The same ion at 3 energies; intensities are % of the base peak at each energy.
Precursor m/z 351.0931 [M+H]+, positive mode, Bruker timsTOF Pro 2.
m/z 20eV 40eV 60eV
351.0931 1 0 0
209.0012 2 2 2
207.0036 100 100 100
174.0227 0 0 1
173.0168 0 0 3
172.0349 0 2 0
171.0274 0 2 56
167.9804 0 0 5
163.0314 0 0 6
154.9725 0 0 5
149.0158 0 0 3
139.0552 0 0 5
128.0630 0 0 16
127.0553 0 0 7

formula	C17H19ClN2O2S
smiles	C(=O)(NC)C1CN(Cc2ccc(-c3cccc(Cl)c3)s2)CCO1
